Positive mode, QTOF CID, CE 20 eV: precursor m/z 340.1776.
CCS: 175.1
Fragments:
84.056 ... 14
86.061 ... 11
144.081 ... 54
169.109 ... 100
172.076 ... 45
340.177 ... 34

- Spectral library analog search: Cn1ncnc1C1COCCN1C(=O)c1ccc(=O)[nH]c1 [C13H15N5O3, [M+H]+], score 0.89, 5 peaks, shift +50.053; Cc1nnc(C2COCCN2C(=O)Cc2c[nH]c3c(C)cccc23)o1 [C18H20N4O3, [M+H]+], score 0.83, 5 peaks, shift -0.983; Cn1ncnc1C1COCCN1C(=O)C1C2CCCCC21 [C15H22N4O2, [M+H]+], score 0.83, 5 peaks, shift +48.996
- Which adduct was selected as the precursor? [M+H]+
- Molecular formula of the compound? C18H21N5O2
- Double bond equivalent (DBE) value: 11
- Enter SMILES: Cc1cccc2[nH]cc(CC(=O)N3CCOCC3c3ncnn3C)c12
- What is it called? 1-[3-(1-methyl-1H-1,2,4-triazol-5-yl)morpholin-4-yl]-2-(4-methyl-1H-indol-3-yl)ethan-1-one
